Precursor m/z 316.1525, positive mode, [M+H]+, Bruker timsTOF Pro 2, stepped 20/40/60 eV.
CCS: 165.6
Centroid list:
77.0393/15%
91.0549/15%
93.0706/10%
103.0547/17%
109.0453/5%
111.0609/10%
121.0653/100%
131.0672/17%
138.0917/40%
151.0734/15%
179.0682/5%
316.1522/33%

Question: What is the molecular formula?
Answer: C16H20F3NO2
Question: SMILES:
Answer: O=C(NCCc1ccc(O)cc1)C1CCCCC1C(F)(F)F
Question: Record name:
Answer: N-[2-(4-hydroxyphenyl)ethyl]-2-(trifluoromethyl)cyclohexane-1-carboxamide
